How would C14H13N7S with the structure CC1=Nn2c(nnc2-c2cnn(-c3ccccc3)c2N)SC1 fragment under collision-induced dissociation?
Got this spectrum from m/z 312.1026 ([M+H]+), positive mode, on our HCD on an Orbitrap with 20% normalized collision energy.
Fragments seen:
Strong (over 30%): 312.1022 | Medium (5 to 30%): 212.0929, 271.0757 | Weak (up to 5%): 184.0743, 185.0820
